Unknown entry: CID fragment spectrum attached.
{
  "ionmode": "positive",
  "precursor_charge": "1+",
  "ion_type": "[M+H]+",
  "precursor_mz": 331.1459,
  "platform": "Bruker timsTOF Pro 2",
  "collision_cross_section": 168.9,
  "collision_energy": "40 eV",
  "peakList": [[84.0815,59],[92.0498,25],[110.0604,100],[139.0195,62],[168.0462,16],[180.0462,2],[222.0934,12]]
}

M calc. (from [M+H]+): 331.1459 - 1.0073 = 330.1386 Da
There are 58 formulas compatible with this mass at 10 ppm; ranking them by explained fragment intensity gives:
C15H20F2N2O4 -1.5 ppm, 100%
C18H19FN2O3 +2.0 ppm, 100%
C15H24Cl2N4 +2.5 ppm, 100%
C14H18N8S +3.4 ppm, 100%
C21H18N2O2 +5.4 ppm, 100%
C18H19FN2O3 and C15H24Cl2N4 tie on the fragments. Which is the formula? C18H19FN2O3 (+2.0 ppm, RDBE 10).
Assign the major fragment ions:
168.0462 C8H7FNO2+, loss of C10H13NO
139.0195 C7H4FO2+, loss of C11H16N2O
110.0604 C6H8NO+, loss of C12H12FNO2
92.0498 C6H6N+, loss of C12H14FNO3
84.0815 C5H10N+, loss of C13H10FNO3; tetrahydropyridinium (piperidine type)
Bond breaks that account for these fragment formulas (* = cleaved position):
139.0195 *C(=O)c1c(O)cccc1F
110.0604 *Oc1cccc(C)n1
92.0498 *c1cccc(C)n1
84.0815 *C1CCN(*)CC1
What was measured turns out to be Cc1cccc(OC2CCN(C(=O)c3c(O)cccc3F)CC2)n1, i.e. C18H19FN2O3.
